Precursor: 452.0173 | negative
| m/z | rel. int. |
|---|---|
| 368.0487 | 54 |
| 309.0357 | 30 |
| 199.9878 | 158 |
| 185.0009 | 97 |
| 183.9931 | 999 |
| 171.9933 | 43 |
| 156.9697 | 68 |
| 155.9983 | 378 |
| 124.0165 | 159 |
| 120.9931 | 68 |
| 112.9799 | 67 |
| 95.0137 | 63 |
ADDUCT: [M-H]-
NEUTRAL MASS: 453.0249
FORMULA: C20H14ClF2NO5S
PRECURSOR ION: C20H13ClF2NO5S-
FRAGMENTS: 171.9933 C7H5ClO3-; 155.9983 C7H5ClO2-
GROUPS: ester, phenol, methoxy, aniline nitrogen, sulfonamide, benzene ring, aryl fluoride
SMILES: COC(=O)c1cc(Cl)c(O)c(S(=O)(=O)Nc2cc(-c3ccccc3)c(F)cc2F)c1
INSTRUMENT: Orbitrap ID-X
COLLISION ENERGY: 45% (normalized)
